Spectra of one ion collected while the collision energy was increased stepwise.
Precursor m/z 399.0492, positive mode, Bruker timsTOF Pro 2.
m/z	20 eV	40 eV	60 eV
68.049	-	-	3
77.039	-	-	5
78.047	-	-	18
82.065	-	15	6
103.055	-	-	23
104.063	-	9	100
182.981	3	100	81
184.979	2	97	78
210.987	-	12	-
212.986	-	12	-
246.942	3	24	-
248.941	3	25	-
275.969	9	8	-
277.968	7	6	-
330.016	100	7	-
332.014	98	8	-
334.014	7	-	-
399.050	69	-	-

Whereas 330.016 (C13H17BrNO2S+) is the most intense fragment under gentle conditions, 104.063 (C8H8+) prevails under harsh ones.
adduct: [M+H]+
formula: C15H19BrN4O2S
smiles: Cc1cc(Br)cc(C)c1S(=O)(=O)N1CCCC(n2cncn2)C1
name: 1-(4-bromo-2,6-dimethylbenzenesulfonyl)-3-(1H-1,2,4-triazol-1-yl)piperidine
